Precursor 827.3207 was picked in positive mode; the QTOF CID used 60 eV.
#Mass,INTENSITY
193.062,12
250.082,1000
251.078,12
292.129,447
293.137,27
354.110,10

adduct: [2M+H]+
neutral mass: 413.1587
formula: C21H23N3O6
fragments: 292.129 C14H18N3O4+; 250.082 C11H12N3O4+
smiles: CC1=C(C(=O)OC(C)C)C(c2ccc3c(c2)OCO3)c2c(n(C)c(=O)n(C)c2=O)N1
